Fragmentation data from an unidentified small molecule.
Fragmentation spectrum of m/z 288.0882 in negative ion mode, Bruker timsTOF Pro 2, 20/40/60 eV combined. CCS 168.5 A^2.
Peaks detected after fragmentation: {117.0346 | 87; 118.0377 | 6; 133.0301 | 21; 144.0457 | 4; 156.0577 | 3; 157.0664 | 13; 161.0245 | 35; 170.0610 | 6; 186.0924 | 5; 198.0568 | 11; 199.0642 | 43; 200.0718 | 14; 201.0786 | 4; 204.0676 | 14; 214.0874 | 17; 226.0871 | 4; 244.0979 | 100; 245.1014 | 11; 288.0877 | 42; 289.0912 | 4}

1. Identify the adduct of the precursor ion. [M-H]-
2. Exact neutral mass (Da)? 289.0950
3. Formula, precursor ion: C15H14NO5-
4. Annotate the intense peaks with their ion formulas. 244.0979 C14H14NO3-; 214.0874 C13H12NO2-; 200.0718 C12H10NO2-; 199.0642 C12H9NO2-; 117.0346 C8H5O-
5. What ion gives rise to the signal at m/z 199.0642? C12H9NO2-
6. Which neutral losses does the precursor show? CO2 (carbon dioxide) to 244.0979
7. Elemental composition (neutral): C15H15NO5
8. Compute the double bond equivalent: 9
9. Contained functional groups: carboxylic acid, amide, benzene ring, morpholine, furan
10. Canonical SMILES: O=C(O)CC1CN(C(=O)c2coc3ccccc23)CCO1
